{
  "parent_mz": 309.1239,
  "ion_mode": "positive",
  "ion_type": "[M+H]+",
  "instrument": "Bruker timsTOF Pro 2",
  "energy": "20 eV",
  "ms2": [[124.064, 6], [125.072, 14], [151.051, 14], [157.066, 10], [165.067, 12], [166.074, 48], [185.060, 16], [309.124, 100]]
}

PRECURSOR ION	C18H17N2O3+
FORMULA	C18H16N2O3
GROUPS	amide, methoxy, benzene ring, pyridine
SMILES	COc1ccc(NC(=O)COc2cccc3ccccc23)cn1
